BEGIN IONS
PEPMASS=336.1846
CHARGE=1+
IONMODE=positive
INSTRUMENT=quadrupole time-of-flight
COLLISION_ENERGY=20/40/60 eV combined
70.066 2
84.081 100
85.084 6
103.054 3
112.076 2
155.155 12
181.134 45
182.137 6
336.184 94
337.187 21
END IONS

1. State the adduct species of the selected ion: [M+H]+
2. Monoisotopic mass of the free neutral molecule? 335.1764
3. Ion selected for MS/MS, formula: C18H27ClN3O+
4. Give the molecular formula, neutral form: C18H26ClN3O
5. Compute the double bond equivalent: 7
6. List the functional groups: tertiary amine, urea, benzene ring, pyrrolidine, aryl chloride
7. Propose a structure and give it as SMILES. O=C(NCCc1cccc(Cl)c1)N1CCC(CN2CCCC2)C1
8. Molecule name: N-[2-(3-chlorophenyl)ethyl]-3-[(pyrrolidin-1-yl)methyl]pyrrolidine-1-carboxamide
